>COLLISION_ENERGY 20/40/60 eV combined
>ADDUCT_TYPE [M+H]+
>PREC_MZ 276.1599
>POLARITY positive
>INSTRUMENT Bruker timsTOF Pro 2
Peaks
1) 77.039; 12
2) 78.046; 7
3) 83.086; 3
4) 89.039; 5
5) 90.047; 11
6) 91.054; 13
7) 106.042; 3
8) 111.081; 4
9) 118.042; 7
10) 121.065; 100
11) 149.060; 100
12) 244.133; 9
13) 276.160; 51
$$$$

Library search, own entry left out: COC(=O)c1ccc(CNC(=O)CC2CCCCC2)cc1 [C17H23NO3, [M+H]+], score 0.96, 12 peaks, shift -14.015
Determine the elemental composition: C16H21NO3
Peak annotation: 149.060 C9H9O2+; 121.065 C8H9O+; 91.054 C7H7+
Elucidated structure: C1CCC(CC(=O)NCc2ccc(C(=O)OC)cc2)C1
